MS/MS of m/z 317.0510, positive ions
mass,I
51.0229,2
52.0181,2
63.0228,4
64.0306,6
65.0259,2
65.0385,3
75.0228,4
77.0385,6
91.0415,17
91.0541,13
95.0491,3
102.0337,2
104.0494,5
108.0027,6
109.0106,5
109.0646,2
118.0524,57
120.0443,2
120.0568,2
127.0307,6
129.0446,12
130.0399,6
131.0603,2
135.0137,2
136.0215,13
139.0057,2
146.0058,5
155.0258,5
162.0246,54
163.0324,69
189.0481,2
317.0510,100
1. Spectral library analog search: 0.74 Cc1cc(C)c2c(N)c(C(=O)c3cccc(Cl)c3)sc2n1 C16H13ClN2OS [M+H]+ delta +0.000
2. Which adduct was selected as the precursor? [M+H]+
3. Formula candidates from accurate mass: C16H13ClN2OS (0.0 ppm), C8H15Cl2FN6S (-0.9 ppm), C6H13F4N2O6P (-3.2 ppm); 36 CHNOPSFCl formulas within 5 ppm
4. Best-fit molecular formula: C16H13ClN2OS
5. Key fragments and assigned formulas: 163.0324 C8H7N2S+; 162.0246 C8H6N2S+; 91.0541 C7H7+
6. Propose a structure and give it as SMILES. Clc1ccc(OCCSc2ncnc3ccccc23)cc1
7. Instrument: Orbitrap ID-X, MSn scans merged into one pseudo-MS2
8. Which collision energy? NCE 20/40/45/60 merged
